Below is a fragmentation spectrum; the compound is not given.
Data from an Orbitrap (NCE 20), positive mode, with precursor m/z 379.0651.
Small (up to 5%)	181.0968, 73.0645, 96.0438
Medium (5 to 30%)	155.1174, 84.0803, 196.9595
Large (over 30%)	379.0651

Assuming [M+H]+, what neutral mass results? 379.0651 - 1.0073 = 378.0578 Da.
The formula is C17H19BrN2O3 (-0.2 ppm, RDBE 9).
Top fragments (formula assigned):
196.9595 C8H6BrO+, loss of C9H14N2O2
181.0968 C9H13N2O2+, loss of C8H7BrO
155.1174 C8H15N2O+, loss of C9H5BrO2
84.0803 C5H10N+, loss of C12H10BrNO3; tetrahydropyridinium (piperidine type)
The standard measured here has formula C17H19BrN2O3 and structure O=C1CC2(CCN(C(=O)C3COc4ccc(Br)cc43)CC2)CN1.
